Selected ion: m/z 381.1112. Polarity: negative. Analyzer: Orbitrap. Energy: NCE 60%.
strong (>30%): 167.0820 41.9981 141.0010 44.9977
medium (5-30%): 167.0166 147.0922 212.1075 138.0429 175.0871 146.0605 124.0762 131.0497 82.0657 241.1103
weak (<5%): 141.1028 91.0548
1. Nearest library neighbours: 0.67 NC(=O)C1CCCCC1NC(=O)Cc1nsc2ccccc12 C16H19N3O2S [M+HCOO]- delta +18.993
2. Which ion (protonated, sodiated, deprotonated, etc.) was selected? [M+HCOO]-
3. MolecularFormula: C16H20N2O4S
4. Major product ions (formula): 167.0820 C8H11N2O2-; 141.0010 C6H5O2S-; 41.9981 CNO-
5. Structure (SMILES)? CNC(=O)C1(NC(=O)C2Cc3ccccc3S2(=O)=O)CCCC1
